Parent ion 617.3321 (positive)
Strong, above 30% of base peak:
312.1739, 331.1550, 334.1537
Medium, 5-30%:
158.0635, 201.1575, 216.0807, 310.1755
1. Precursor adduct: [2M+H]+
2. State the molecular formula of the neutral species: C18H20N4O
3. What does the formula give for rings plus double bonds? 11
4. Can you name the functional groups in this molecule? amide; benzene ring; indole; pyrrolidine; pyrazole
5. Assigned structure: n1(C)ccc2c(C(=O)N3CCCC3c3ccnn3C)cccc21
6. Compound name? 1-methyl-4-[2-(1-methyl-1H-pyrazol-5-yl)pyrrolidine-1-carbonyl]-1H-indole
7. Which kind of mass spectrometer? Bruker timsTOF Pro 2
8. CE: 40 eV
9. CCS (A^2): 240.1
